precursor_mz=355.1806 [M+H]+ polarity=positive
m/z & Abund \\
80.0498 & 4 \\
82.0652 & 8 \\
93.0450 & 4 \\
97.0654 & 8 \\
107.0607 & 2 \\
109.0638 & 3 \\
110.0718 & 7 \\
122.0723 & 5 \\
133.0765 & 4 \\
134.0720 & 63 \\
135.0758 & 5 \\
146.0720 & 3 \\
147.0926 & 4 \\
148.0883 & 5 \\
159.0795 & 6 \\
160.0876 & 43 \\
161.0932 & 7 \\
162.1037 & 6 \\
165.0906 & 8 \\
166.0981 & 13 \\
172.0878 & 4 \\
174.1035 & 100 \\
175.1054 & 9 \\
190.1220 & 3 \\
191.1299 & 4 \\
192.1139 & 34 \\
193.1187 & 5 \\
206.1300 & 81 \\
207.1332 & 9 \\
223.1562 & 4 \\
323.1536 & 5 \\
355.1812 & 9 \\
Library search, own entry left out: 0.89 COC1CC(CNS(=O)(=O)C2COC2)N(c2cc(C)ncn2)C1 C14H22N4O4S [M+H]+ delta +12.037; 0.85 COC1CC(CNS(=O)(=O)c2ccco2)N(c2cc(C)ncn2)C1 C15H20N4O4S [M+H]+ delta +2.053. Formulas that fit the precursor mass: C16H26N4O3S (+2.2 ppm), C13H24F6N2O2 (-2.5 ppm), C16H29ClF2N2S (+7.1 ppm), C16H23FN4O4 (+8.4 ppm), C21H26N2OS (-9.2 ppm); 50 CHNOPSFCl formulas within 10 ppm. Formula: C16H26N4O3S. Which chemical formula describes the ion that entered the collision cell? C16H27N4O3S+. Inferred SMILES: C1(CNS(=O)(=O)CC2CCC2)CC(OC)CN1c1cc(C)ncn1. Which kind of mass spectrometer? Bruker timsTOF Pro 2. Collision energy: 40 eV. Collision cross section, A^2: 183.2.
